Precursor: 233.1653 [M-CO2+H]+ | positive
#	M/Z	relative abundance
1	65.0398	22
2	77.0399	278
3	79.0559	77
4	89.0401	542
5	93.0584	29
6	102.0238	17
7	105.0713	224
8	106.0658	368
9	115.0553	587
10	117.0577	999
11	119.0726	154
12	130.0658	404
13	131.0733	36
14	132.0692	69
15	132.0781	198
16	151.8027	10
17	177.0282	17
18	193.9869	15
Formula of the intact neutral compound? C15H20N2O3
Diagnostic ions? 77.0399 = phenyl
What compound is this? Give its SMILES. CCC(C(=O)O)N1CCc2c(cccc2NC(C)=O)C1
MS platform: Bruker timsTOF Pro 2
Collision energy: 60 eV
Collision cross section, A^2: 154.9
